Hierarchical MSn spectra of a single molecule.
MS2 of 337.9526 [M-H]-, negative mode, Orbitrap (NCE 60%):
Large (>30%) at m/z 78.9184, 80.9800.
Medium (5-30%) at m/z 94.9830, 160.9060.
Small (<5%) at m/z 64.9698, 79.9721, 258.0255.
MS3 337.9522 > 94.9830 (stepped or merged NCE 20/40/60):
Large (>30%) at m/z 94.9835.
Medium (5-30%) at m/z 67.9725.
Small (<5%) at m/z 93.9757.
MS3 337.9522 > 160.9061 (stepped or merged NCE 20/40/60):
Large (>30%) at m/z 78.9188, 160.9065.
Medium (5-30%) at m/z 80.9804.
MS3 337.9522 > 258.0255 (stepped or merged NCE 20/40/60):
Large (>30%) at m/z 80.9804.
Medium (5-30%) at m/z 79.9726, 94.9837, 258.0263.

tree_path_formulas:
C10H13BrNO3S2- -(C6H12BrO3S)-> C4HNS-
C10H13BrNO3S2- -(C6H11NO3S)-> C4H2BrS-
C10H13BrNO3S2- -(BrH)-> C10H12NO3S2-
1. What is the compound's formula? C10H14BrNO3S2
2. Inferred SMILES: O=S(=O)(NCC1CCOCC1)c1ccc(Br)s1
